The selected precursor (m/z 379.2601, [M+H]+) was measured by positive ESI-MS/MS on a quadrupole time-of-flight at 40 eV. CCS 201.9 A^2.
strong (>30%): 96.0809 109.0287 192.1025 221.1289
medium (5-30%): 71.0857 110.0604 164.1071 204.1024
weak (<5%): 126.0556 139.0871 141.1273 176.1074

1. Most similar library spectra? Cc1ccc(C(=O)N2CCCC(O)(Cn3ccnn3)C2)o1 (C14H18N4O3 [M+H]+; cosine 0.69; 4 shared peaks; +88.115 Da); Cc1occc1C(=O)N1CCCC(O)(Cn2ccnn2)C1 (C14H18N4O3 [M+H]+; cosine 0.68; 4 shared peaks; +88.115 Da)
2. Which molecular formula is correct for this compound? C21H34N2O4
3. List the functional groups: amide, alcohol, piperidine, furan
4. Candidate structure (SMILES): Cc1ccoc1C(=O)NCC1(O)CCN(C(=O)CC(CC)C(C)(C)C)CC1
